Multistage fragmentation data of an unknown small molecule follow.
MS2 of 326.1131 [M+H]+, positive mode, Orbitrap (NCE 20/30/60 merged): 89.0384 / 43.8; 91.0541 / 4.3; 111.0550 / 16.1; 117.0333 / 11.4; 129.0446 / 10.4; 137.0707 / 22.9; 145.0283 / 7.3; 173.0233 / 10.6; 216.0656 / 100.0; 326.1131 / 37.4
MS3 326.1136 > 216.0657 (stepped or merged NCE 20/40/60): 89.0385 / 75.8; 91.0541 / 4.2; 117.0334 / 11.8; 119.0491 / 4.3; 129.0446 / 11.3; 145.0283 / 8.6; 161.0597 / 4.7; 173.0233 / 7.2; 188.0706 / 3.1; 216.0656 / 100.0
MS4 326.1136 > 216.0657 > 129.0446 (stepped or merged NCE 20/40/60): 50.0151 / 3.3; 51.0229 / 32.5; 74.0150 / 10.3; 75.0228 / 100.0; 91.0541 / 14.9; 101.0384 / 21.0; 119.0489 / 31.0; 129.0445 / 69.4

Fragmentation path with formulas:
C17H16N3O4+ -(C5H6N2O)-> C12H10NO3+
FORMULA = C17H15N3O4
SMILES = Cc1ccc(=O)n(CCNC(=O)c2cc(=O)c3ccccc3o2)n1
